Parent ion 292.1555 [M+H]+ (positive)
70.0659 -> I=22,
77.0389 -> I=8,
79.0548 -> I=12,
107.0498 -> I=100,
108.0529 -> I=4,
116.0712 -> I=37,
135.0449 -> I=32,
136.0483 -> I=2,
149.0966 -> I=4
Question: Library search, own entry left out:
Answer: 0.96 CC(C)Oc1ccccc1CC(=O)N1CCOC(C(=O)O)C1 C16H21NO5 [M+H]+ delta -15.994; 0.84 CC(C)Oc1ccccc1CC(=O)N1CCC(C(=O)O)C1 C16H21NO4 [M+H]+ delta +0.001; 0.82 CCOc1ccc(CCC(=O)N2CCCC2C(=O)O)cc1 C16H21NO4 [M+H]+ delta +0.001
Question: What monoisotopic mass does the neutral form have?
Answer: 291.1471
Question: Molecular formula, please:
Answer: C16H21NO4
Question: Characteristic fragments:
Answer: 77.0389 = phenyl; 70.0659 = pyrrolinium (proline/pyrrolidine immonium)
Question: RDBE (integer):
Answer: 7
Question: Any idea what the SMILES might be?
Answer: N1(C(=O)Cc2ccccc2OC(C)C)CCCC1C(=O)O
Question: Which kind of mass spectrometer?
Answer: Bruker timsTOF Pro 2
Question: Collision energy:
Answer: 40 eV
